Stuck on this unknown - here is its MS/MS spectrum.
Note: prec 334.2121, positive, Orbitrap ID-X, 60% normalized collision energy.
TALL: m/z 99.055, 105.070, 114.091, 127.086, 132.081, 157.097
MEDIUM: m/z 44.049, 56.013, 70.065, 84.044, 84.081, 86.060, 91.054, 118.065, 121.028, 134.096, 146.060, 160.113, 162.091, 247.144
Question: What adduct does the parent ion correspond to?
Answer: [M+H]+
Question: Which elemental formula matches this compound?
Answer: C18H27N3O3
Question: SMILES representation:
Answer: c1ccc(C2CN(C(=O)NCCN3CCOCC3)CCCO2)cc1
